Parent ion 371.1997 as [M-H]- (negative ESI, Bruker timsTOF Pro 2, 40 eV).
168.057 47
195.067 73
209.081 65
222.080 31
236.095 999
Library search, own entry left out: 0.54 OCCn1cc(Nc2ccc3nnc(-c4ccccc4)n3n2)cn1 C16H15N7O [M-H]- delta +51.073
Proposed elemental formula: C22H24N6
Which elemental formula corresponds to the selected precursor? C22H23N6-
Assign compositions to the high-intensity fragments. 236.095 C13H10N5-, 209.081 C12H9N4-, 195.067 C11H7N4-
Hydrogen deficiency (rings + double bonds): 14
SMILES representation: CC(Nc1cc(-c2ccccc2)nc2ncnn12)C(c1ccccc1)N(C)C
